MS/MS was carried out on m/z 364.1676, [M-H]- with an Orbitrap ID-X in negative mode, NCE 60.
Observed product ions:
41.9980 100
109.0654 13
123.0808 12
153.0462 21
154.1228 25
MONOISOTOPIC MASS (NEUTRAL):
365.1751
Formula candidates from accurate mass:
C18H24FN3O4 (-0.6 ppm), C14H28F4NO3P (+1.6 ppm), C12H25FN7O3P (+2.3 ppm), C15H25F2N3O5 (-3.7 ppm); 31 CHNOPSFCl formulas within 5 ppm
Give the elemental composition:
C18H24FN3O4
Precursor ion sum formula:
C18H23FN3O4-
Top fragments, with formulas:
109.0654 C7H9O-, 41.9980 CNO-
Structure, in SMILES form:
NC(=O)c1cc(NC(=O)N2CCOCC2C2CCCCC2O)ccc1F
